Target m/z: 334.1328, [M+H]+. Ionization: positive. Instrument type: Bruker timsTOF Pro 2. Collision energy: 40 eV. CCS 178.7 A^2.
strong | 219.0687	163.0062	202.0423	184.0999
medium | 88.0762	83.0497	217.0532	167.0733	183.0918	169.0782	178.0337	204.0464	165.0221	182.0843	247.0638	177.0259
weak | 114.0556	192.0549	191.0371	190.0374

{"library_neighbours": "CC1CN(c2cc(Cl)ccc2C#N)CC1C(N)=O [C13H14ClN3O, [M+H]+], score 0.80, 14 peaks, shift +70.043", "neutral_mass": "333.1244", "formula": "C17H20ClN3O2", "precursor_ion": "C17H21ClN3O2+", "fragments": "219.0687 C12H12ClN2+; 202.0423 C12H9ClN+; 184.0999 C12H12N2+; 163.0062 C8H4ClN2+; 88.0762 C4H10NO+", "smiles": "CC1CN(c2cc(Cl)ccc2C#N)CC1C(=O)N1CCOCC1"}
